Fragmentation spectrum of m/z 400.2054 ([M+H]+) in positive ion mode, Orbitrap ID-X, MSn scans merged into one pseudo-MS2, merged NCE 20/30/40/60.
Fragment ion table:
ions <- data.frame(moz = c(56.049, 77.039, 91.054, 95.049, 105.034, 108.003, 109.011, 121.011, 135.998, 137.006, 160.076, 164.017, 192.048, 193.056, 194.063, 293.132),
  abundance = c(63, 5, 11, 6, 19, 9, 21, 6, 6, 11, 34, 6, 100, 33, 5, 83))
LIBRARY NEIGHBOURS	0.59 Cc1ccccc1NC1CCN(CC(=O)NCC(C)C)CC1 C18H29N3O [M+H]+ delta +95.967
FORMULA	C22H29N3O2S
FRAGMENTS	293.132 C15H21N2O2S+, 193.056 C10H11NOS+, 192.048 C10H10NOS+, 160.076 C10H10NO+, 56.049 C3H6N+
GROUPS	amide; aniline nitrogen; thioether; benzene ring
SMILES	CC(C)NC(=O)CSc1ccccc1C(=O)N(C)CCN(C)c1ccccc1
